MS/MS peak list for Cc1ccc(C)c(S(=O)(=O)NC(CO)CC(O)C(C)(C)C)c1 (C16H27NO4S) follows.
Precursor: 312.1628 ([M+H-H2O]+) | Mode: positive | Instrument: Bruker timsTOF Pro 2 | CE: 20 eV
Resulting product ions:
>30%: [109.102; 169.032; 228.069]
5-30%: [83.085; 105.070; 127.112; 171.047; 186.059; 230.068; 312.163]
<5%: [67.055; 69.070; 171.027]
CCS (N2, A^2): 164.5
